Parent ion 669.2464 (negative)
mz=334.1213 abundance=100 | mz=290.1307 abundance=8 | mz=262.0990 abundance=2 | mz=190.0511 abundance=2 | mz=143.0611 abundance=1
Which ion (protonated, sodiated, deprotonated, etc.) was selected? [2M-H]-
Formula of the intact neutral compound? C19H17N3O3
Looking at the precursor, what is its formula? C38H33N6O6-
Fragment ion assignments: 334.1213 C19H16N3O3-; 290.1307 C18H16N3O-
functional_groups: carboxylic acid, amide, benzene ring, imidazole
SMILES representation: O=C(O)CCc1ccc(NC(=O)c2ccc(-n3ccnc3)cc2)cc1
Instrument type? Bruker timsTOF Pro 2
CE: 20/40/60 eV combined
CCS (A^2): 255.4
